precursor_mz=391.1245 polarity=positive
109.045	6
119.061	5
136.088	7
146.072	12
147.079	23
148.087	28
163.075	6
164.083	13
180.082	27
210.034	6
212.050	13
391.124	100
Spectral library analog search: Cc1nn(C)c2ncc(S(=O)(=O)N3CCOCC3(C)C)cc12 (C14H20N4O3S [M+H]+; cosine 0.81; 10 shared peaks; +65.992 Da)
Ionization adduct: [M+H]+
Formula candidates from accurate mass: C11H19N8O6P (+1.8 ppm), C18H19FN4O3S (+2.7 ppm), C12H24FN2O9P (-8.0 ppm), C17H24ClF5S (-9.0 ppm); 156 CHNOPSFCl formulas within 10 ppm
Give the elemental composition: C18H19FN4O3S
Please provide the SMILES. Cc1nn(C)c2ncc(S(=O)(=O)N3CCOCC3c3cccc(F)c3)cc12
MS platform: Bruker timsTOF Pro 2
Energy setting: 20/40/60 eV combined
Collision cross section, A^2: 181.7
